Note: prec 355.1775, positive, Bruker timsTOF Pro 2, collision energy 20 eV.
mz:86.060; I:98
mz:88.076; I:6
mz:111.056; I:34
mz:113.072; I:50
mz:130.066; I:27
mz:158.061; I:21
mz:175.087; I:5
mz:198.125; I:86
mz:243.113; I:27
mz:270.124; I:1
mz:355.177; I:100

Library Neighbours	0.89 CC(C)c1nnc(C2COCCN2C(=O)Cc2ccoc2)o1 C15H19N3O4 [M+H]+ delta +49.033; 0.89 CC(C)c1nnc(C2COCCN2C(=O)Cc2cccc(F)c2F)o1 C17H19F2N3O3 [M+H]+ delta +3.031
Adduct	[M+H]+
Neutral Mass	354.1692
Candidate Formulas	C18H27ClN2O3 (-2.2 ppm), C19H22N4O3 (+2.9 ppm), C15H28ClFN2O4 (-5.5 ppm), C16H32ClO4P (-6.9 ppm), C12H27FN6OS2 (+8.6 ppm); 52 CHNOPSFCl formulas within 10 ppm
Formula	C19H22N4O3
Precursor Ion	C19H23N4O3+
Smiles	CC(C)c1nnc(C2COCCN2C(=O)CCc2ccc(C#N)cc2)o1
